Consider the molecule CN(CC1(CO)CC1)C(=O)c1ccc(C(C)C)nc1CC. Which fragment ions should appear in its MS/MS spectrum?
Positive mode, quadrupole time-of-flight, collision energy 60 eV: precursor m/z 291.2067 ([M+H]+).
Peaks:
(77.039 | 3) [C6H5+] / (91.055 | 4) [C7H7+]
(104.050 | 7) [C7H6N+] / (105.057 | 8) [C7H7N+]
(106.066 | 6) [C7H8N+] / (118.066 | 4) [C8H8N+]
(119.073 | 9) [C8H9N+] / (120.081 | 8) [C8H10N+]
(121.089 | 7) [C8H11N+] / (132.081 | 100) [C9H10N+]
(133.053 | 4) [C8H7NO+] / (133.089 | 52) [C9H11N+]
(134.061 | 3) [C8H8NO+] / (134.097 | 30) [C9H12N+]
(135.104 | 10) [C9H13N+] / (148.113 | 28) [C10H14N+]
(160.076 | 76) [C10H10NO+] / (161.084 | 35) [C10H11NO+]
(176.107 | 32) [C11H14NO+] / (191.119 | 14) [C11H15N2O+]
